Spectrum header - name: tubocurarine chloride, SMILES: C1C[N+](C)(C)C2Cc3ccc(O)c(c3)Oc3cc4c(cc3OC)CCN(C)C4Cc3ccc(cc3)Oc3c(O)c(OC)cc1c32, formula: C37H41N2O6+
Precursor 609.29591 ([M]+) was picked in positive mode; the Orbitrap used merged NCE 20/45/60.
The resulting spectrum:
tall (30-100%): 174.09151, 58.06491 [C3H8N+]
medium (5-30%): 609.29767 [C37H41N2O6+], 386.17671, 310.14490, 297.13694, 295.12135, 284.12924, 266.11856, 192.10187, 176.10711
short (0-5%): 175.09940
